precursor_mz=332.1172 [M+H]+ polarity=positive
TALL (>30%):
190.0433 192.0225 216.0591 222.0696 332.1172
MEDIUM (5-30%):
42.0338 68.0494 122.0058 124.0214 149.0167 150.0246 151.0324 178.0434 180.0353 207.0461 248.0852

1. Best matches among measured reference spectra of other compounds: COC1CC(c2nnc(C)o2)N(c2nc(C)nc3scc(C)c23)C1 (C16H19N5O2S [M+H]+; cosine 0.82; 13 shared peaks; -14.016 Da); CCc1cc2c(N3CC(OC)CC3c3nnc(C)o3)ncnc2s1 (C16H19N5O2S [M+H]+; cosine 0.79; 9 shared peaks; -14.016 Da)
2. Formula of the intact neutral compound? C15H17N5O2S
3. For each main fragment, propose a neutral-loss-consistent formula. 222.0696 C10H12N3OS+; 216.0591 C11H10N3S+; 190.0433 C9H8N3S+
4. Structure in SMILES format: COC1CC(c2nnc(C)o2)N(c2ncnc3sc(C)cc23)C1
5. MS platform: Orbitrap ID-X, MSn scans merged into one pseudo-MS2
6. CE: merged NCE 20/40/45/60
